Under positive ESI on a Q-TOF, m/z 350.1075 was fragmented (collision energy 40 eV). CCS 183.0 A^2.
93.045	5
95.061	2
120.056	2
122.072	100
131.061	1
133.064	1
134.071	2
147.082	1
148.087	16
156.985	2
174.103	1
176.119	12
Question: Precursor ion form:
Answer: [M+H]+
Question: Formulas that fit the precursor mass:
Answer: C17H17ClFN3O2 (+2.6 ppm), C14H15N5O6 (-5.8 ppm), C14H21ClFN3O2S (-7.1 ppm), C12H20ClN5O3S (+7.7 ppm), C10H22F2N3O4PS (-9.9 ppm); 84 CHNOPSFCl formulas within 10 ppm
Question: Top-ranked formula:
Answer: C17H17ClFN3O2
Question: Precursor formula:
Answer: C17H18ClFN3O2+
Question: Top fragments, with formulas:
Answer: 176.119 C10H14N3+; 148.087 C8H10N3+; 122.072 C6H8N3+; 93.045 C5H5N2+
Question: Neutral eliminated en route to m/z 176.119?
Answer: C7H4ClFO2
Question: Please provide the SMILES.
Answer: O=C(Nc1cccnc1N1CCC(O)CC1)c1ccc(Cl)cc1F
